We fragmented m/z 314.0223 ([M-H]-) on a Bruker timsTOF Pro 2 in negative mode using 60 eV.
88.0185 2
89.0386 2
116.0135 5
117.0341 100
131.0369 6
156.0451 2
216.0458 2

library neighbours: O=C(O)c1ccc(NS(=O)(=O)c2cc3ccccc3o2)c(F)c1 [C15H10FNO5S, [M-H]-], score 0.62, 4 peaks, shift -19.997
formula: C16H10ClNO4
name: 4-(1-benzofuran-3-amido)-2-chlorobenzoic acid
smiles: O=C(O)c1ccc(NC(=O)c2coc3ccccc23)cc1Cl
